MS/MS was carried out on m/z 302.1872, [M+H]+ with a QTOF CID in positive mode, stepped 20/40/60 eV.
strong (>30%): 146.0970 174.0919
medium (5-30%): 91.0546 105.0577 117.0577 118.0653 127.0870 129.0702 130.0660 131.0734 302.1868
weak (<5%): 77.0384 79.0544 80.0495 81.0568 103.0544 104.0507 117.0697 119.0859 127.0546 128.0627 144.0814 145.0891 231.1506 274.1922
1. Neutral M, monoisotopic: 301.1790
2. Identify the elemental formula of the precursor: C17H24N3O2+
3. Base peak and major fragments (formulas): 174.0919 C11H12NO+, 146.0970 C10H12N+, 131.0734 C9H9N+, 130.0660 C9H8N+, 117.0577 C8H7N+
4. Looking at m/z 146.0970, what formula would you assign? C10H12N+
5. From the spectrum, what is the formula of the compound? C17H23N3O2
6. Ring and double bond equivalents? 8
7. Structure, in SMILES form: CC1C(=O)NCCCN1C(=O)c1cc(C2CC2)[nH]c1C1CC1
